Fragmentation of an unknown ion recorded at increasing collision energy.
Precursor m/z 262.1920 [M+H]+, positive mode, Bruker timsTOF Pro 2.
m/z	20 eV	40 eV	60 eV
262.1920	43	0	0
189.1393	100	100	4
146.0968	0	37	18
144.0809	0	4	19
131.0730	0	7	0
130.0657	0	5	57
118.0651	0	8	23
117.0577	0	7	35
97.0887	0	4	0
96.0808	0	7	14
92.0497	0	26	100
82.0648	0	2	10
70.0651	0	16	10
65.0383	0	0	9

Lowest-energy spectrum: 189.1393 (C12H17N2+) on top. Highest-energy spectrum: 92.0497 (C6H6N+) on top.
formula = C15H23N3O
smiles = CN(C)C(=O)CN1CCC(Cc2cccnc2)CC1
name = N,N-dimethyl-2-{4-[(pyridin-3-yl)methyl]piperidin-1-yl}acetamide
